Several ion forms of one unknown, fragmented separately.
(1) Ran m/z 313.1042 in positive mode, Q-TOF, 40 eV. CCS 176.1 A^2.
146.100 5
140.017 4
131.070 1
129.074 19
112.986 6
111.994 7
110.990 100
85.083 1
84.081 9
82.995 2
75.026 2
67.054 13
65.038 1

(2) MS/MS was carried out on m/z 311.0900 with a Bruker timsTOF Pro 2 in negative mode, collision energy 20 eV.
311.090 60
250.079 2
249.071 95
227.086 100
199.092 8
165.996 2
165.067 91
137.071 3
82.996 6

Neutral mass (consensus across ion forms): 312.0969 from 313.1042 as [M+H]+, 312.0973 from 311.0900 as [M-H]-
Formula: C14H20N2O2S2
Fragments: from the [M+H]+ precursor, 146.100 C7H16NS+, 129.074 C7H13S+, 110.990 C5H3OS+, 84.081 C5H10N+, 67.054 C5H7+
Smiles: CCSC1CCCC1NC(=O)CNC(=O)c1cccs1
